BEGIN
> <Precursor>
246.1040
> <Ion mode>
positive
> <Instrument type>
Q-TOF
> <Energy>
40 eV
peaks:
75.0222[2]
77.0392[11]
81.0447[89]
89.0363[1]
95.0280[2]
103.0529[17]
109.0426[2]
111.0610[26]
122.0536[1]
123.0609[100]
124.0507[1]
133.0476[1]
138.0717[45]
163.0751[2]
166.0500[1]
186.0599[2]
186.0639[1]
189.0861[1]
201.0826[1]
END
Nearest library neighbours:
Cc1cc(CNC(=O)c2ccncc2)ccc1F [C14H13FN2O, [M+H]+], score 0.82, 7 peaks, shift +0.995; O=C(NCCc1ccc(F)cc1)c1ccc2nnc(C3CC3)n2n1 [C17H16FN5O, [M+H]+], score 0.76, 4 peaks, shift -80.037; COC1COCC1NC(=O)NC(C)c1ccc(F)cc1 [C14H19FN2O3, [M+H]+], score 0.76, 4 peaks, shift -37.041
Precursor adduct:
[M+H]+
Monoisotopic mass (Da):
245.0964
What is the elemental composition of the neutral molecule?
C13H12FN3O
Fragment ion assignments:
138.0717 C8H9FN+, 123.0609 C8H8F+, 111.0610 C7H8F+, 103.0529 C8H7+, 81.0447 C4H5N2+
Unsaturation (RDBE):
9
Inferred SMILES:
Cc1cc(CNC(=O)c2cnccn2)ccc1F
